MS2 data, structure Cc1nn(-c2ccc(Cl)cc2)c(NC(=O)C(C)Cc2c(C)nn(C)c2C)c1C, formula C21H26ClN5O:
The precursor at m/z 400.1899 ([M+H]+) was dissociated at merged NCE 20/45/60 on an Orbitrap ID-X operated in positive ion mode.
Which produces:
	56.0492 (4)
	123.0913 (100)
	146.0835 (10)
	154.0413 (4)
	164.0259 (5)
	167.0368 (3)
	222.0792 (55)
	400.1895 (19)
